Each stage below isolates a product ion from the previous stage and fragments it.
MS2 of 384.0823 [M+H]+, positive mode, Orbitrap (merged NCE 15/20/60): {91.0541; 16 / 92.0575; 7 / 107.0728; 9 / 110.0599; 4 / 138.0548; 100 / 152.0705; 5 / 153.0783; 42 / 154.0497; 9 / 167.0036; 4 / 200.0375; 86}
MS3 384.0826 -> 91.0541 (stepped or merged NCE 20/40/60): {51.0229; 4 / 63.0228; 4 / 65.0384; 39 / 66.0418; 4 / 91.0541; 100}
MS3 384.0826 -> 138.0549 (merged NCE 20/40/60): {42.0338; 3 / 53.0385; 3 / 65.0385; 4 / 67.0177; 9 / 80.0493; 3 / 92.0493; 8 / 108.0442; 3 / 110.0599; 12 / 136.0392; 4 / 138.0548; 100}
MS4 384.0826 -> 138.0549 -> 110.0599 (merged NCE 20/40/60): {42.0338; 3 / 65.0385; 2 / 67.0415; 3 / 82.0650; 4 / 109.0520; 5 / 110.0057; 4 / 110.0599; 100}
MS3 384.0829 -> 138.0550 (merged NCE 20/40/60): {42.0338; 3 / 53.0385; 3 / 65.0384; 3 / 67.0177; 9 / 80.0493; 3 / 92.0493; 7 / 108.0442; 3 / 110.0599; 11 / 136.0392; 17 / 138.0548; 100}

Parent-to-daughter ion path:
C16H16F2N3O4S+ -(C9H8F2N2O2S)-> C7H8NO2+ -(CO)-> C6H8NO+
formula: C16H15F2N3O4S
name: pantoprazole
smiles: COc1ccnc(C[S+]([O-])c2nc3ccc(OC(F)F)cc3[nH]2)c1OC
